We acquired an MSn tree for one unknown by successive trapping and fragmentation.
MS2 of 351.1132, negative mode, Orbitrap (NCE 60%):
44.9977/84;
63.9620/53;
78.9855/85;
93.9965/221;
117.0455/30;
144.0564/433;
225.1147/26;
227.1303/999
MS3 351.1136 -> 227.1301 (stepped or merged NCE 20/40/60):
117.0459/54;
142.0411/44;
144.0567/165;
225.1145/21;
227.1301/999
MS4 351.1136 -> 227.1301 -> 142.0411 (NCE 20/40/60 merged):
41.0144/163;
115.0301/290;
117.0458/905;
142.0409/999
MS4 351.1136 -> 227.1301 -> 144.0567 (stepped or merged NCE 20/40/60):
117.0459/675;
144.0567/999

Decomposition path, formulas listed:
C15H19N4O4S- -(C2H4O4S)-> C13H15N4- -(C5H11N)-> C8H4N3-
C15H19N4O4S- -(C2H4O4S)-> C13H15N4- -(C5H9N)-> C8H6N3-
Adduct: [M+HCOO]-
Formula: C14H18N4O2S
Smiles: C1CC(CNc2ncnc3ccccc23)CN1S(C)(=O)=O
